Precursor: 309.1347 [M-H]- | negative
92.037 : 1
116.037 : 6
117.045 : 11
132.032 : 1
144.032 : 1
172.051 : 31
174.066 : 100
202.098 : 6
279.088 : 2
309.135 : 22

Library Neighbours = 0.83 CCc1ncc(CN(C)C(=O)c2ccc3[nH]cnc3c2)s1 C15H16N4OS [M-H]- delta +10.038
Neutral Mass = 310.1430
Candidate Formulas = C16H22O6 (+1.1 ppm), C14H22ClF3N2 (-1.2 ppm), C10H15FN10O (+1.8 ppm), C17H18N4O2 (-3.2 ppm), C10H23FN6S2 (+3.3 ppm); 17 CHNOPSFCl formulas within 5 ppm
Formula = C17H18N4O2
Precursor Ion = C17H17N4O2-
Smiles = CCOc1ncccc1CN(C)C(=O)c1ccc2nc[nH]c2c1
Name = N-[(2-ETHOXYPYRIDIN-3-YL)METHYL]-N-METHYL-1H-1,3-BENZODIAZOLE-5-CARBOXAMIDE
Instrument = Orbitrap ID-X
Collision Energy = NCE 45
